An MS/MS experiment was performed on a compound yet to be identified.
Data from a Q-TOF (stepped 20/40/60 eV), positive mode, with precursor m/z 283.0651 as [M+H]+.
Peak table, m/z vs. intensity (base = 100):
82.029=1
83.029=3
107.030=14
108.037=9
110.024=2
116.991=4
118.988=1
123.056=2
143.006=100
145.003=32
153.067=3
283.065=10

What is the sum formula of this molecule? C13H12ClFN2O2. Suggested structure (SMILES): Cc1cc(C(=O)N(C)Cc2c(F)cccc2Cl)on1.
